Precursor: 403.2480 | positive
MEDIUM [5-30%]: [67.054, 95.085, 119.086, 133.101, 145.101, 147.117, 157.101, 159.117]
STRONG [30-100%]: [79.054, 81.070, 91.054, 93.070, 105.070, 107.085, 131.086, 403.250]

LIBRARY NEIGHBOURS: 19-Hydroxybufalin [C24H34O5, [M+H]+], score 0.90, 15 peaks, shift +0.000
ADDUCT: [M+H]+
FORMULA: C24H34O5
PRECURSOR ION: C24H35O5+
FRAGMENTS: 145.101 C11H13+, 131.086 C10H11+, 107.085 C8H11+, 105.070 C8H9+, 93.070 C7H9+, 91.054 C7H7+, 81.070 C6H9+, 79.054 C6H7+
SMILES: CC12CCC(O)CC1CCC1C2C(O)CC2(C)C(c3ccc(=O)oc3)CCC12O
NAME: Gamabufotalin
INSTRUMENT: Orbitrap ID-X
COLLISION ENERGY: NCE 20/45/60 merged
